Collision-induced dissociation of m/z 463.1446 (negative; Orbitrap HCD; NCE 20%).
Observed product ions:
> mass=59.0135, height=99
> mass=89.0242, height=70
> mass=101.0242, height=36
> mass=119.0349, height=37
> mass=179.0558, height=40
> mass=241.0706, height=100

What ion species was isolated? [M-H]-
Molecular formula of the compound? C19H28O13
Which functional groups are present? carboxylic acid; ester; alcohol; methoxy; glycoside
Output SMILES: COC(=O)C1=COC(OC2OC(CO)C(O)C(O)C2O)C(C(C)OC(C)=O)C1CC(=O)O
Name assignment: Diderroside
Source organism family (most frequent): Rubiaceae
